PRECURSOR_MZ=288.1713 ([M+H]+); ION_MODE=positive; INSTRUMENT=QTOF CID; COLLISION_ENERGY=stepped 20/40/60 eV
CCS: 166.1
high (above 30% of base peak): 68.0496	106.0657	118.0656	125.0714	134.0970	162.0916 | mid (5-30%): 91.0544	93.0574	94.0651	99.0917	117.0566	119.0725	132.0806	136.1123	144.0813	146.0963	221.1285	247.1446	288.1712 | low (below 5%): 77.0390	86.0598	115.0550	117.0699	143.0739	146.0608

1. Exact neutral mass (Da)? 287.1634
2. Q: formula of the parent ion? C16H22N3O2+
3. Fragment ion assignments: 162.0916 C10H12NO+, 134.0970 C9H12N+, 125.0714 C6H9N2O+, 106.0657 C7H8N+, 68.0496 C4H6N+
4. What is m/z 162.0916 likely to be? C10H12NO+
5. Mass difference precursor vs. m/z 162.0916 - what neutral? C6H10N2O
6. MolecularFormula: C16H21N3O2
7. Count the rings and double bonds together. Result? 8
8. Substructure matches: amide; nitrile; benzene ring
9. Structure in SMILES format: CCCc1ccccc1NC(=O)C(=O)N(C)C(C)CC#N
